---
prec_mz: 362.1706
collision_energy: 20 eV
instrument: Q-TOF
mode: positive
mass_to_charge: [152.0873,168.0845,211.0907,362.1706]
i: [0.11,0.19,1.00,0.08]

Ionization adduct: [M+H]+
Candidate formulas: C13H24ClN7O3 (+1.1 ppm), C11H26ClF2N7S (+1.7 ppm), C19H24FN3OS (+2.5 ppm); 67 CHNOPSFCl formulas within 10 ppm
Write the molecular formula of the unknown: C19H24FN3OS
Label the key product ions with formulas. 211.0907 C10H15N2OS+; 168.0845 C9H14NS+; 152.0873 C9H11FN+
IHD? 9
What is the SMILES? CC(NC(=O)N1CCc2cc(F)ccc2C1)c1nc(C(C)(C)C)cs1
